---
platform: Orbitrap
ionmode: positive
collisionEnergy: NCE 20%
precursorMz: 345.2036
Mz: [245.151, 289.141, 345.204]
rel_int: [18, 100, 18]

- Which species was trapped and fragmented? [M+H]+
- What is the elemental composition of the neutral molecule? C17H24N6O2
- Annotate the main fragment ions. 289.141 C13H17N6O2+, 245.151 C12H17N6+
- Name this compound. tert-butyl 4-[6-(1-methyl-1H-pyrazol-4-yl)pyrazin-2-yl]piperazine-1-carboxylate
- Translate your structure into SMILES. Cn1cc(-c2cncc(N3CCN(C(=O)OC(C)(C)C)CC3)n2)cn1
